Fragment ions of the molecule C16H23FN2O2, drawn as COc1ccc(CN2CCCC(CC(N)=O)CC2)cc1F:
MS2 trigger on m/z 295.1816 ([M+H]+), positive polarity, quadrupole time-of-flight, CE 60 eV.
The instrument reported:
high (> 30 %): [77.039, 139.057 [C8H8FO+]]
mid (5–30 %): [91.055, 96.038 [C6H5F+], 105.034, 109.046 [C7H6F+], 124.033 [C7H5FO+]]
low (≤ 5 %): [95.030 [C6H4F+]]
Collision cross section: 168.5
